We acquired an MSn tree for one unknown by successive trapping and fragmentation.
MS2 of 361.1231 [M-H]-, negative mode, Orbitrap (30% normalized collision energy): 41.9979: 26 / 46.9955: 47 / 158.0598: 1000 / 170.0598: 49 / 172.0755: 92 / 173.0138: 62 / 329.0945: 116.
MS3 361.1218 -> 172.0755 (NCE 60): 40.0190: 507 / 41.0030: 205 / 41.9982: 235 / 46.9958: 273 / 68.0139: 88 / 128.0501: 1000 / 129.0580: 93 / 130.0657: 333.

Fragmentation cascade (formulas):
C18H21N2O4S- -(C7H11NO3S)-> C11H10NO-
Formula: C18H22N2O4S
Class: Amino acids, peptides, and analogues
Smiles: COC(=O)C(CCSC)NC(=O)Cn1cc(C(C)=O)c2ccccc21
